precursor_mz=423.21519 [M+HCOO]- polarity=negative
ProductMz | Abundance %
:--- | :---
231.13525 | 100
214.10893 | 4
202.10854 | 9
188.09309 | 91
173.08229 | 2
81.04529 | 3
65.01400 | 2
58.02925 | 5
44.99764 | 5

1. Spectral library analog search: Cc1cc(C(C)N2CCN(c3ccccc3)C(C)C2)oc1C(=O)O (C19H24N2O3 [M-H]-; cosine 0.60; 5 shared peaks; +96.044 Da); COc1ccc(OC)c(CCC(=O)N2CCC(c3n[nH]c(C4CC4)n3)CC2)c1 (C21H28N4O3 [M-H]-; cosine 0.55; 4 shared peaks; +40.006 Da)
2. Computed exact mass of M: 378.2168
3. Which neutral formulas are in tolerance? C21H26N6O (+0.5 ppm), C17H31FN2O6 (+1.0 ppm), C20H39ClS2 (-3.1 ppm); 24 CHNOPSFCl formulas within 5 ppm
4. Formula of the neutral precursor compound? C21H26N6O
5. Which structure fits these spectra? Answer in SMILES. Cc1nc(NCCNC(=O)CCCc2ccccc2)cc(-n2ccnc2C)n1
6. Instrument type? Orbitrap ID-X
7. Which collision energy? 60% (normalized)
